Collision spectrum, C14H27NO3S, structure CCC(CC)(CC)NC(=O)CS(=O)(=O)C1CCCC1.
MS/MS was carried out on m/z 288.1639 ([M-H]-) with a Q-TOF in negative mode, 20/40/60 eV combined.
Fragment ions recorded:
m/z;INTENSITY [%]
63.9630;19
78.9862;75
147.0482;67
156.1375;5
220.1015;5
288.1639;100
CCS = 169.4
